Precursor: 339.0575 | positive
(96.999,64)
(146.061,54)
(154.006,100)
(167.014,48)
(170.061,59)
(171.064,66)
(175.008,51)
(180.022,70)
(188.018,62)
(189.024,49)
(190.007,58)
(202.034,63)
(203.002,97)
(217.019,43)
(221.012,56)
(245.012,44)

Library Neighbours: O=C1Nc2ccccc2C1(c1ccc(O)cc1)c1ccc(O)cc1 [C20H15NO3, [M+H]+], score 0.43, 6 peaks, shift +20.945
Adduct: [M+H]+
Candidate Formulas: C9H10F3N6O3P (-0.6 ppm), C13H14N4O3S2 (-1.5 ppm), C15H15ClN2O3S (+3.1 ppm); 125 CHNOPSFCl formulas within 10 ppm
Formula: C15H15ClN2O3S
Precursor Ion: C15H16ClN2O3S+
Fragments: 180.022 C9H7ClNO+, 154.006 C7H5ClNO+, 96.999 C4H3NS+
Smiles: c1nc(COC)sc1C(=O)N1CC(C)Oc2c(Cl)cccc21
Instrument: Bruker timsTOF Pro 2
Collision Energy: 60 eV
Ccs: 177.6
